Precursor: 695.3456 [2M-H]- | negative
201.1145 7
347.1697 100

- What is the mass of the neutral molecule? 348.1762
- Proposed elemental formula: C18H22F2N4O
- Report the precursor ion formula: C36H43F4N8O2-
- What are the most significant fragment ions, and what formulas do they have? 201.1145 C11H13N4-
- Compound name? 2-[4-(4,4-difluorocyclohexanecarbonyl)piperazin-1-yl]-1H-1,3-benzodiazole
- Putative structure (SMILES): O=C(C1CCC(F)(F)CC1)N1CCN(c2nc3ccccc3[nH]2)CC1
- Instrument: Bruker timsTOF Pro 2
- CE: stepped 20/40/60 eV
- CCS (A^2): 260.5
